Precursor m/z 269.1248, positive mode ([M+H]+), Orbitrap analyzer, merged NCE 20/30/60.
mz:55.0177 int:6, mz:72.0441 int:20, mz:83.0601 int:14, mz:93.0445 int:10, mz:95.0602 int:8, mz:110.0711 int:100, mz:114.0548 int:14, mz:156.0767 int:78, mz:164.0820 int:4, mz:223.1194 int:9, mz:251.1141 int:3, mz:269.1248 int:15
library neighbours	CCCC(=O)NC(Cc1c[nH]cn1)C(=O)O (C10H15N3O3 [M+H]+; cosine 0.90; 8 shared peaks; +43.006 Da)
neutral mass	268.1172
candidate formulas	C11H22ClFN2S (-0.4 ppm), C11H16N4O4 (+1.4 ppm), C9H18F2N4OS (+2.2 ppm), C8H17FN4O5 (-2.9 ppm), C11H24O3S2 (+3.1 ppm); 8 CHNOPSFCl formulas within 5 ppm
formula	C11H16N4O4
diagnostic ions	110.0711 = histidine immonium
rdbe	6
class	Peptidomimetics / Hybrid peptides
smiles	CC(=O)NCCC(=O)NC(Cc1cnc[nH]1)C(=O)O
name	Acetylcarnosine
